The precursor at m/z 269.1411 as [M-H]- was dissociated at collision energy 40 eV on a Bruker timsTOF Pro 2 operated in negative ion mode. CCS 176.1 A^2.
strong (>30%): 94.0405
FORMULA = C15H18N4O
SMILES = Cc1cccc(C2(C(=O)NC(C)c3nc[nH]n3)CC2)c1
